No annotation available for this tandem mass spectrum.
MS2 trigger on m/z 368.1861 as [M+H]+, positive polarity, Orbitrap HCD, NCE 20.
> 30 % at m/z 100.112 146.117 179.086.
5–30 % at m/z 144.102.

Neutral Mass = 367.1784
Precursor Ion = C22H26NO4+
Fragments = 179.086 C14H11+, 146.117 C7H16NO2+, 144.102 C7H14NO2+, 100.112 C6H14N+
Formula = C22H25NO4
Rdbe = 11
Class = Amino acids, peptides, and analogues
Groups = carboxylic acid; carbamate; benzene ring
Smiles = CCC(C)C(C(=O)O)N(C)C(=O)OCC1c2ccccc2-c2ccccc21
Name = Fmoc-N-Me-Ile-OH
